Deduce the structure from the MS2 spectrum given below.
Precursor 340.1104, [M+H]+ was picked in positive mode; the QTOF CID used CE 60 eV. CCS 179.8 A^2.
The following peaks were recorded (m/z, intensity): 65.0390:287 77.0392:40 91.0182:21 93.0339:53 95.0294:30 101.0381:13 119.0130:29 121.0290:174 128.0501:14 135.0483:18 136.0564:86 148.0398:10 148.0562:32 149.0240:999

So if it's [M+H]+, the molecule itself is 340.1104 - 1.0073 = 339.1031 Da.
Searched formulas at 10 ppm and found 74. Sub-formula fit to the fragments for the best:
C15H15F2N3O4 +0.2 ppm, 100%
C13H17F4N3OS +0.8 ppm, 100%
C16H19FNO4P -1.3 ppm, 100%
C11H14FN9OS +1.5 ppm, 100%
C18H14FN3O3 +3.6 ppm, 100%
Same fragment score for C18H14FN3O3 and C15H15F2N3O4; reported formula C18H14FN3O3 (error +3.6 ppm, RDBE 13).
My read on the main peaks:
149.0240 C8H5O3+, loss of C10H10FN3
95.0294 C6H4F+, loss of C12H11N3O3
93.0339 C6H5O+, loss of C12H10FN3O2
65.0390 C5H5+, loss of C13H10FN3O3
For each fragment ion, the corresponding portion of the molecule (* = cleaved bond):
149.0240 *C(=O)c1cccc2c1OCO2
95.0294 *c1ccccc1F
We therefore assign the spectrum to Cc1c(NC(=O)c2cccc3c2OCO3)cnn1-c1ccccc1F, a compound of formula C18H14FN3O3.
